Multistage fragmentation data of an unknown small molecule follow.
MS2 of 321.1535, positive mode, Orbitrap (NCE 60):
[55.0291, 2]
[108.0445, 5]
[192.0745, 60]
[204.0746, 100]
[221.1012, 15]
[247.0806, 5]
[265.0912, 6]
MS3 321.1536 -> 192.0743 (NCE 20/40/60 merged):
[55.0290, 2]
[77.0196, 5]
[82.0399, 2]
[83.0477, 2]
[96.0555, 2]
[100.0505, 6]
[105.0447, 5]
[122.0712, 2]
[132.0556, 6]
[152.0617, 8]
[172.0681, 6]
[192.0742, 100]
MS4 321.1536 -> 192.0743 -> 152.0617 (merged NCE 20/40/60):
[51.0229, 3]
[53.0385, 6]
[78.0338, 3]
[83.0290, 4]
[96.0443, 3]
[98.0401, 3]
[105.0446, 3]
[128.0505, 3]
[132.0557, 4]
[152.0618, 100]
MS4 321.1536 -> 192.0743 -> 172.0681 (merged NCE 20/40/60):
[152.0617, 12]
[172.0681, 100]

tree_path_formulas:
C13H20F3N4O2+ -(C6H11NO2)-> C7H9F3N3+ -(F2H2)-> C7H7FN3+
C13H20F3N4O2+ -(C6H11NO2)-> C7H9F3N3+ -(FH)-> C7H8F2N3+
ADDUCT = [M+H]+
FORMULA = C13H19F3N4O2
SMILES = CC(C)(C)OC(=O)NCc1nnc2n1CC(C(F)(F)F)CC2
